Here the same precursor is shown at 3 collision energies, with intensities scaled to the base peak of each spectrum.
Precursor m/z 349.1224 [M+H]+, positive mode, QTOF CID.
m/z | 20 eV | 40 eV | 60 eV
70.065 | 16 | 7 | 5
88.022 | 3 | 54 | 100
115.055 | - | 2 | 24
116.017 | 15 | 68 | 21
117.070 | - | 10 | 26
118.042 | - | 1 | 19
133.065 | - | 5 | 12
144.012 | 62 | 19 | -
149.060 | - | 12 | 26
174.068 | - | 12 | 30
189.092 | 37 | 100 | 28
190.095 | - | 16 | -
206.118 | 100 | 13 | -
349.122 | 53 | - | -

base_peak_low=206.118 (C12H16NO2+); base_peak_high=88.022 (C3H6NS+)
- Fragmentation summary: 206.118 C12H16NO2+; 189.092 C12H13O2+; 174.068 C11H10O2+; 149.060 C9H9O2+; 144.012 C5H6NO2S+; 133.065 C9H9O+; 118.042 C8H6O+; 117.070 C9H9+
- Which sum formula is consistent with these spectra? C17H20N2O4S
- In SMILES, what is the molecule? O=C1CSCN1CC(=O)N1CCCC1c1cccc2c1OCCO2
